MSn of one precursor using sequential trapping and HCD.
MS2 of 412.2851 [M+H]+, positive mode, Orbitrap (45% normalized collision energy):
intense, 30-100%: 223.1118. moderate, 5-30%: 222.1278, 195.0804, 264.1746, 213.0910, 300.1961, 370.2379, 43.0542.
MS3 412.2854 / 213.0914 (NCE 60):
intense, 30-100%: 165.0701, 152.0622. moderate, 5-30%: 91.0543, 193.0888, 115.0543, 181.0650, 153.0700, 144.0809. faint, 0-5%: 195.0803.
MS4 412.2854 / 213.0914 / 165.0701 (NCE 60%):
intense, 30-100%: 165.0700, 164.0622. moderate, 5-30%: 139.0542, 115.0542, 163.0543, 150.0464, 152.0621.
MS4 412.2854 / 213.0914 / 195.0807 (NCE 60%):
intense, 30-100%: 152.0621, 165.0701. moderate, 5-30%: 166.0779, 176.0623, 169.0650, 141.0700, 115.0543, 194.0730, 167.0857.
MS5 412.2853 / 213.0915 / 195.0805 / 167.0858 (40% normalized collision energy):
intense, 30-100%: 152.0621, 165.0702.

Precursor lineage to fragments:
C26H38NO3+, minus C12H25NO gives C14H13O2+, minus CH4O2 gives C13H9+
C26H38NO3+, minus C12H25NO gives C14H13O2+, minus H2O gives C14H11O+, minus CO gives C13H11+
Q: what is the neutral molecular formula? C26H37NO3. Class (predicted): Benzene and substituted derivatives / Diphenylmethanes. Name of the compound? Fesoterodine. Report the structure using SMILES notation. CC(C)C(=O)Oc1ccc(CO)cc1C(CCN(C(C)C)C(C)C)c1ccccc1.
